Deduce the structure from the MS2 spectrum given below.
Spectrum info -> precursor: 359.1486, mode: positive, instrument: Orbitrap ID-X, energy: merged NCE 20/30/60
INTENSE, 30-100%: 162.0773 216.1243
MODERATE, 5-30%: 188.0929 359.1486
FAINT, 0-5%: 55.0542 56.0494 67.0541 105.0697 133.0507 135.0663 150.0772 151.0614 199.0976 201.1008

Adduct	[M+H]+
Formula	C16H19ClN8
Smiles	CN(c1ncc(Cl)cn1)C1CCN(c2ncnc3c2ncn3C)CC1
